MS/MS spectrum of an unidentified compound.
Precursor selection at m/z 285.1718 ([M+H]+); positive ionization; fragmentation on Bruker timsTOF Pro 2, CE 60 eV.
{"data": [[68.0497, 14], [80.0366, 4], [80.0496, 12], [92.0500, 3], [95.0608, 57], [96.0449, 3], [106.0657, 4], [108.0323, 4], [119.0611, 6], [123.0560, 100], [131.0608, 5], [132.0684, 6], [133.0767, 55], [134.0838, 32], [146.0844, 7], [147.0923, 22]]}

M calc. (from [M+H]+): 285.1718 - 1.0073 = 284.1645 Da
Candidates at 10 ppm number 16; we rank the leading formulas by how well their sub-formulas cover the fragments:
C16H20N4O +2.9 ppm, 100%
C13H21FN4O2 -1.2 ppm, 99%
C14H25N2O2P -3.0 ppm, 99%
C13H24N4OS -9.0 ppm, 99%
We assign C16H20N4O, which fits the MS/MS peaks best (+2.9 ppm; RDBE = 9).
Interpreting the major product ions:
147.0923 C9H11N2+, loss of C7H10N2O
146.0844 C9H10N2+, loss of C7H11N2O
134.0838 C8H10N2+, loss of C8H11N2O
133.0767 C8H9N2+, loss of C8H12N2O
132.0684 C8H8N2+, loss of C8H13N2O
123.0560 C6H7N2O+, loss of C10H14N2
95.0608 C5H7N2+, loss of C11H14N2O
80.0496 C5H6N+, loss of C11H15N3O
68.0497 C4H6N+, loss of C12H15N3O
Verdict: 1-ethyl-4-(2-ethyl-1H-imidazole-4-carbonyl)-1,2,3,4-tetrahydroquinoxaline, formula C16H20N4O, SMILES CCc1nc(C(=O)N2CCN(CC)c3ccccc32)c[nH]1.
